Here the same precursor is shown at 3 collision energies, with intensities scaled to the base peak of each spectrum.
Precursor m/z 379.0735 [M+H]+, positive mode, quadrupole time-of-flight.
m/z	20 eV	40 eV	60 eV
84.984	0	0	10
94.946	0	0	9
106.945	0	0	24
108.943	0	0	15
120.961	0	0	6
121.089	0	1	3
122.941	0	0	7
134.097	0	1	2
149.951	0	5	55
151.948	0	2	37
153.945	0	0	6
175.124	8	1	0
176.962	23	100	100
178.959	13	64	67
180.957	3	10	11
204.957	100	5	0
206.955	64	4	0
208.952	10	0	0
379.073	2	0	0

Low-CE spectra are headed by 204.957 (C6H3Cl2N2O2+); high-CE spectra are headed by 176.962 (C5H3Cl2N2O+).
FRAGMENTS	204.957 C6H3Cl2N2O2+; 176.962 C5H3Cl2N2O+
FORMULA	C17H16Cl2N4O2
SMILES	O=c1c(Cl)c(Cl)cnn1CC(=O)N(CCC#N)c1ccc(C)c(C)c1
NAME	N-(2-cyanoethyl)-2-(4,5-dichloro-6-oxo-1,6-dihydropyridazin-1-yl)-N-(3,4-dimethylphenyl)acetamide
